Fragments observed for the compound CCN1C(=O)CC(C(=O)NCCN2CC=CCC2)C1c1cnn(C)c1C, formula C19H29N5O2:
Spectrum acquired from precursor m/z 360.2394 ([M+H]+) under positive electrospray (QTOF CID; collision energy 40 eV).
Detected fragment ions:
strong (>30%): 99.0556 110.0967 135.0922 153.1030 161.0717 163.0873 204.1140 206.1297 232.1088
medium (5-30%): 181.0976 208.1451 234.1241
CCS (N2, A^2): 193.1
